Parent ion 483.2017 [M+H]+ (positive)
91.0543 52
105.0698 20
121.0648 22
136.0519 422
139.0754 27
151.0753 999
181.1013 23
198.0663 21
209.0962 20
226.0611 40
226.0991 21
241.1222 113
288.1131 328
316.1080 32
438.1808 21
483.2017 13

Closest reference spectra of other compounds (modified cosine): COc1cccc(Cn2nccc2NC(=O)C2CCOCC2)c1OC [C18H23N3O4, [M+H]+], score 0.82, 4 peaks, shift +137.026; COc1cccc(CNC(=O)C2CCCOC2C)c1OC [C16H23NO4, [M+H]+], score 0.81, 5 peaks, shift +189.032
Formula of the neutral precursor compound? C28H26N4O4
Annotated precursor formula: C28H27N4O4+
Fragment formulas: 316.1080 C19H14N3O2+, 288.1131 C18H14N3O+, 226.0611 C12H8N3O2+, 151.0753 C9H11O2+, 136.0519 C8H8O2+, 91.0543 C7H7+
Loss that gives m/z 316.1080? C9H13NO2
Do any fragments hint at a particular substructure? 91.0543 = benzyl/tropylium
Annotated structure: COc1cccc(CNC(=O)Cn2c3ccccc3c3ncn(Cc4ccccc4)c(=O)c32)c1OC
Which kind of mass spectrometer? Orbitrap ID-X
Collision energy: NCE 30
